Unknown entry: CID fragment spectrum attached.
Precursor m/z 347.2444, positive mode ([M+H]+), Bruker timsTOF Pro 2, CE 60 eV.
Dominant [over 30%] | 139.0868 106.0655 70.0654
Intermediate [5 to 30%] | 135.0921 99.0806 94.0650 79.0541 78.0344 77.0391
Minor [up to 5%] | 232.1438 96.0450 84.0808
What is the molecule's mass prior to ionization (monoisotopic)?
346.2369
Precursor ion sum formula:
C19H31N4O2+
Annotate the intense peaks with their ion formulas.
139.0868 C7H11N2O+; 106.0655 C7H8N+; 99.0806 C6H11O+; 94.0650 C6H8N+; 79.0541 C6H7+; 78.0344 C5H4N+; 77.0391 C6H5+; 70.0654 C4H8N+
Which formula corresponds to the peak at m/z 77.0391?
C6H5+
Loss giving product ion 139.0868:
C12H20N2O
Any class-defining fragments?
84.0808 = tetrahydropyridinium (piperidine type)
Predicted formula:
C19H30N4O2
Ring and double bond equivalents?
7
Q: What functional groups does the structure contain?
tertiary amine, urea, pyridine, piperidine
Identify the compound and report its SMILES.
C(CN1CCC(NC(=O)NC(C)C2CCCO2)CC1)c1ccncc1
